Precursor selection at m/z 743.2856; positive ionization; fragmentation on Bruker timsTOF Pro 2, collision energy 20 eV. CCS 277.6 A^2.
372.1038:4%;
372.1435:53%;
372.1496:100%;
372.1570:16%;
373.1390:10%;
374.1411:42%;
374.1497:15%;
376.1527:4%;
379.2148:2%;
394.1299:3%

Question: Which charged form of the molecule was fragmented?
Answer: [2M+H]+
Question: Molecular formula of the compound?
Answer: C20H22ClN3O2
Question: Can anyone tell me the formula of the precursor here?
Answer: C40H45Cl2N6O4+
